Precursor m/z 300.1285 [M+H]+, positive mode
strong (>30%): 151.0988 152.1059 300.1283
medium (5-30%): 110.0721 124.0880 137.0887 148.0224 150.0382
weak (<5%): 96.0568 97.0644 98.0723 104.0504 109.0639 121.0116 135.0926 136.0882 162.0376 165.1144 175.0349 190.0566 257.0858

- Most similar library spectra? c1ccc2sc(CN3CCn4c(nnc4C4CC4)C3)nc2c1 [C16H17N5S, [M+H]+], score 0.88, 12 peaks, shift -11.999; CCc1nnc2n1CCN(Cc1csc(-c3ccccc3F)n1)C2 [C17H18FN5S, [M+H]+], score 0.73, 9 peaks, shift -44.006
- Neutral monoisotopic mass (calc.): 299.1205
- Formula: C15H17N5S
- Elemental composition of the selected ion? C15H18N5S+
- Assign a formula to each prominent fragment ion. 152.1059 C7H12N4+; 151.0988 C7H11N4+; 148.0224 C8H6NS+
- Structure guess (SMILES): CCc1nnc2n1CCN(Cc1nc3ccccc3s1)C2
- Name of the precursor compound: 2-({3-ethyl-5H,6H,7H,8H-[1,2,4]triazolo[4,3-a]pyrazin-7-yl}methyl)-1,3-benzothiazole
- Instrument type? Bruker timsTOF Pro 2
- Energy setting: 20/40/60 eV combined
- Collision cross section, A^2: 164.3
